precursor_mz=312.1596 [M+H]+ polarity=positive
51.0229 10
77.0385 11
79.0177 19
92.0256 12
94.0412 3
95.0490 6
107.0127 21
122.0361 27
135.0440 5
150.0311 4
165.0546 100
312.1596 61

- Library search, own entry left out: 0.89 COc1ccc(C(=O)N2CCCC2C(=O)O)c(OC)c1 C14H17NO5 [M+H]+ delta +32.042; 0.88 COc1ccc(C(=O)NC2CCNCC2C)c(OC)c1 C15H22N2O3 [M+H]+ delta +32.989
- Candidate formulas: C19H21NO3 (+0.6 ppm), C9H19F2N7O3 (+1.9 ppm), C11H25N3O5S (+2.7 ppm), C14H21F4NO2 (+4.8 ppm), C14H30ClNS2 (+4.8 ppm); 15 CHNOPSFCl formulas within 5 ppm
- Top-ranked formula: C19H21NO3
- Note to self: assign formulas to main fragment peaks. 165.0546 C9H9O3+; 122.0361 C7H6O2+; 95.0490 C6H7O+; 92.0256 C6H4O+; 77.0385 C6H5+
- What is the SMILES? COc1ccc(C(=O)Nc2cccc3c2CCCC3)c(OC)c1
- Which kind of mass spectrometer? Orbitrap ID-X, MSn scans merged into one pseudo-MS2
- Energy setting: stepped or merged NCE 15/20/40/45/60
